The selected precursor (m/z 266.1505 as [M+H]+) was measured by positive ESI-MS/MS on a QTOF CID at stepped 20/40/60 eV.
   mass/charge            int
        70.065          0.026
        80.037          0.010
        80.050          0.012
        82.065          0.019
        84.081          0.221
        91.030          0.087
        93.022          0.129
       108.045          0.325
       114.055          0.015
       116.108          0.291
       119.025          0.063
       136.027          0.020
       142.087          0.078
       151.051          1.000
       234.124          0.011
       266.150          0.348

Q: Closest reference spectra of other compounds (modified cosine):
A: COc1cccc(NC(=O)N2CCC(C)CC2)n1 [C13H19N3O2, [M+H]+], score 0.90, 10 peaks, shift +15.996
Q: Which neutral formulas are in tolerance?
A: C13H19N3O3 (+2.2 ppm), C11H21F2N3S (+3.0 ppm), C13H22ClF2N (+8.8 ppm); 10 CHNOPSFCl formulas within 10 ppm
Q: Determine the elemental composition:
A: C13H19N3O3
Q: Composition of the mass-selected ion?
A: C13H20N3O3+
Q: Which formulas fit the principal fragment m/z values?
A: 151.051 C7H7N2O2+, 142.087 C7H12NO2+, 119.025 C6H3N2O+, 116.108 C6H14NO+, 108.045 C6H6NO+, 93.022 C5H3NO+, 91.030 C5H3N2+, 84.081 C5H10N+
Q: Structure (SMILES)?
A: COc1cccc(NC(=O)N2CCC(OC)CC2)n1
